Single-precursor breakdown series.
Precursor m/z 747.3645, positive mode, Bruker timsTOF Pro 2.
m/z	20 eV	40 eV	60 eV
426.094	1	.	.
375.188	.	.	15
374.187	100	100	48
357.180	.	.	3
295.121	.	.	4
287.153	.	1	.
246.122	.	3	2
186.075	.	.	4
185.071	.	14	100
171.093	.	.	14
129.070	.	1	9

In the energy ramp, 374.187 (C23H24N3O2+) starts as the base peak and 185.071 (C11H9N2O+) ends as it.
{"adduct": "[2M+H]+", "formula": "C23H23N3O2", "smiles": "Cn1cc(-c2ccc(C(=O)N3CCOC4(CCc5ccccc54)C3)cc2)cn1"}
